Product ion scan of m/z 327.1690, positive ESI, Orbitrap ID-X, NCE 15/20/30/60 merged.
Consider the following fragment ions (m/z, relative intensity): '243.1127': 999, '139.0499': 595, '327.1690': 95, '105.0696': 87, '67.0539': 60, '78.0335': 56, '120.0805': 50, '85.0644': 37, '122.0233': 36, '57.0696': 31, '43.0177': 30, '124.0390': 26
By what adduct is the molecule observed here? [M+H]+. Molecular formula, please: C19H22N2O3. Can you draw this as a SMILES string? CC(NC(=O)c1ccc(OC2CCOCC2)nc1)c1ccccc1.
